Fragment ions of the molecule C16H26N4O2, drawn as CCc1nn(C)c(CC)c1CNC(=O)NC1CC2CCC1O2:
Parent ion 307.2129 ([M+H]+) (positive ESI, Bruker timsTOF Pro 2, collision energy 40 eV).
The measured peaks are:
MAJOR (30-100%): 151.124, 194.130 | MODERATE (5-30%): 123.092, 139.124 | MINOR (0-5%): 111.092, 136.100, 137.108
Ion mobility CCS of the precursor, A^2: 178.2
